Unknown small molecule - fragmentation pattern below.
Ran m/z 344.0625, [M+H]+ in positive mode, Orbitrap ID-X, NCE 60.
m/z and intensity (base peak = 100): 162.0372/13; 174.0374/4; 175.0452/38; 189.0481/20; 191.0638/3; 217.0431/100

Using [M+H]+, the arithmetic 344.0625 - 1.0073 gives 343.0552 Da for M.
With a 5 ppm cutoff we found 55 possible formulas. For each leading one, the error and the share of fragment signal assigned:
C12H11F2N5O3S +0.5 ppm, 100%
C7H14F4N3O6P -1.2 ppm, 100%
C17H14ClN3OS +1.8 ppm, 100%
C15H13N5OS2 -2.7 ppm, 100%
Fragment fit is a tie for C17H14ClN3OS and C15H13N5OS2. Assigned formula C17H14ClN3OS (+1.8 ppm, RDBE 12).
Fragment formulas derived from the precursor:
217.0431 C11H9N2OS+, loss of C6H6ClN
189.0481 C10H9N2S+, loss of C7H6ClNO
175.0452 C10H9NS+, loss of C7H6ClN2O
174.0374 C10H8NS+, loss of C7H7ClN2O
162.0372 C9H8NS+, loss of C8H7ClN2O
Likely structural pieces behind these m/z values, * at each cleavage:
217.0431 *C(=O)NCc1ccnc(-c2cccs2)c1
189.0481 *NCc1ccnc(-c2cccs2)c1
175.0452 *Cc1ccnc(-c2cccs2)c1
174.0374 *Cc1ccnc(-c2cccs2)c1
Correct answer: O=C(NCc1ccnc(-c2cccs2)c1)Nc1ccccc1Cl with formula C17H14ClN3OS
